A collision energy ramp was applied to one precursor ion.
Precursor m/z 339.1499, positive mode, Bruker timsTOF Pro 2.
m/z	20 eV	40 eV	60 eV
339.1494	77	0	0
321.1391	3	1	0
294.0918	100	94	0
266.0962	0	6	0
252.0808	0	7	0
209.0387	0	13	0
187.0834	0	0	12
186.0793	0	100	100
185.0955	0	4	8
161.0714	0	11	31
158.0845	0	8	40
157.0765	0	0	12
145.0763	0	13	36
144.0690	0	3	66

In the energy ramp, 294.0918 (C13H16N3O3S+) starts as the base peak and 186.0793 (C11H10N2O+) ends as it.
Ionized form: [M+H]+. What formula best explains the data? C15H22N4O3S. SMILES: CCNC(=O)CCc1nc2cc(S(=O)(=O)N(C)C)ccc2n1C.
